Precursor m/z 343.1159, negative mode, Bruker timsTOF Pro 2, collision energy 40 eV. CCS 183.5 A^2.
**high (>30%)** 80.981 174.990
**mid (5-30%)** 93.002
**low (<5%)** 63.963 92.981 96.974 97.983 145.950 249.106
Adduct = [M-H]-
Formula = C15H24N2O3S2
Name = N-{[5-(ethanesulfonyl)thiophen-2-yl]methyl}-2-methylazepane-1-carboxamide
Smiles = CCS(=O)(=O)c1ccc(CNC(=O)N2CCCCCC2C)s1
